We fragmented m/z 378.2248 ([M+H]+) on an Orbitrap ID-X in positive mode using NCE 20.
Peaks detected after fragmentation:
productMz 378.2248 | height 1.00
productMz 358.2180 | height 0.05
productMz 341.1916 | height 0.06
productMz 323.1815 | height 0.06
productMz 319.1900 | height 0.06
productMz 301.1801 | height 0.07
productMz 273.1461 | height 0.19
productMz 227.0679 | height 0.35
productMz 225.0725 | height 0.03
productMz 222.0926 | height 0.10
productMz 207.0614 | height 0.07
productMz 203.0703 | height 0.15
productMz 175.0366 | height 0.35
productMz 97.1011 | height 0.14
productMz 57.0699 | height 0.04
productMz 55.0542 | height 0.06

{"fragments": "323.1815 C19H25F2O2+, 273.1461 C15H20F3O+, 227.0679 C12H10F3O+, 222.0926 C12H13FNO2+, 207.0614 C12H9F2O+, 203.0703 C12H11O3+, 175.0366 C8H6F3O+, 97.1011 C7H13+", "formula": "C19H30F3NO3", "smiles": "CCCCCCCOc1ccc(CCC(N)(CO)CO)cc1C(F)(F)F", "name": "Amiselimod"}
